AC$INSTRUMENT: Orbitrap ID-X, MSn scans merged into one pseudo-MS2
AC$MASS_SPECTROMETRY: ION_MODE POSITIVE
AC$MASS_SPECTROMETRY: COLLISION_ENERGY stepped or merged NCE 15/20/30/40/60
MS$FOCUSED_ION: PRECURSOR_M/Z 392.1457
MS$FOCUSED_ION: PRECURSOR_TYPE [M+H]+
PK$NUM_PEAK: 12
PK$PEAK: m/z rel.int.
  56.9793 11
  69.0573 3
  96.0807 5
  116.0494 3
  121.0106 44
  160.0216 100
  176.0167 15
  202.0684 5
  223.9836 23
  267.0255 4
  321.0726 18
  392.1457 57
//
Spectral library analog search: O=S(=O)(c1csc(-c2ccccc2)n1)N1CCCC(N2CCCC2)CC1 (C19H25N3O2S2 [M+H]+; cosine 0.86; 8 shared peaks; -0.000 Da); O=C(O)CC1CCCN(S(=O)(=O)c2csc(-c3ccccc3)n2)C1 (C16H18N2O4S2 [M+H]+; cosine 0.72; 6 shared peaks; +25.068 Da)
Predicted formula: C19H25N3O2S2
Candidate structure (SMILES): C1CCN(C2CCCN(S(=O)(=O)c3cnc(-c4ccccc4)s3)CC2)C1
